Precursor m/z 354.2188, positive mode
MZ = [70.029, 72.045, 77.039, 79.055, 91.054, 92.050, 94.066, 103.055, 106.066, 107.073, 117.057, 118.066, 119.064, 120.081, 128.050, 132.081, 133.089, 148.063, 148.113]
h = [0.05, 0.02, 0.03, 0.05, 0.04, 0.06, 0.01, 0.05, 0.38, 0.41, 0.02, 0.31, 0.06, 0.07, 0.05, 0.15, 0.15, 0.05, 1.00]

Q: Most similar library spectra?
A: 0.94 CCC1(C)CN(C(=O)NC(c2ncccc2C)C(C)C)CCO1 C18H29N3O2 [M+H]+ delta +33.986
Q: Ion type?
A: [M+H]+
Q: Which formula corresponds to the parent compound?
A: C21H27N3O2
Q: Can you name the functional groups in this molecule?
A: urea, benzene ring, pyridine, morpholine
Q: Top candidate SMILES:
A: Cc1cccnc1C(NC(=O)N1CCOCC1c1ccccc1)C(C)C
Q: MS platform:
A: Bruker timsTOF Pro 2
Q: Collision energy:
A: 60 eV
Q: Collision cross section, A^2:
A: 184.2
